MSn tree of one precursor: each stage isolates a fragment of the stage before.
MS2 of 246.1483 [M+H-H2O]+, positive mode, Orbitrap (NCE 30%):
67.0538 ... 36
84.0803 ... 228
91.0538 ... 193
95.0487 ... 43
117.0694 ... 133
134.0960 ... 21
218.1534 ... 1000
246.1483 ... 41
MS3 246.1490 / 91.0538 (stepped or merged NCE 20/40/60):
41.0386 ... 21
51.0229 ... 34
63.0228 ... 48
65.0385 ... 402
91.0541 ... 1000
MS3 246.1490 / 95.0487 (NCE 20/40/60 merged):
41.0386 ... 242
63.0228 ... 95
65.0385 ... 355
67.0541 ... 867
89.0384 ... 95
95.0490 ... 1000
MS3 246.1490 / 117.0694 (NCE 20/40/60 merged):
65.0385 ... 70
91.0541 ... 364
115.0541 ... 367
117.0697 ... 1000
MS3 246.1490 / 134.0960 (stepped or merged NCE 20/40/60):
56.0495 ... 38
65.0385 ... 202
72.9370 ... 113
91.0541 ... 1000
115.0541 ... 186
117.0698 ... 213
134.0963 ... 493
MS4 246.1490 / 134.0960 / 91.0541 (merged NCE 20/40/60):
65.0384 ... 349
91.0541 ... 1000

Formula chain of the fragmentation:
C15H20NO2+, minus C8H13NO2 gives C7H7+
C15H20NO2+, minus C9H13NO gives C6H7O+
C15H20NO2+, minus C6H11NO2 gives C9H9+
C15H20NO2+, minus C6H8O2 gives C9H12N+, minus C2H5N gives C7H7+
Question: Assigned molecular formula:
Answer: C15H21NO3
Question: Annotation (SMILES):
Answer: O=C(O)C1(NC(CO)Cc2ccccc2)CCCC1
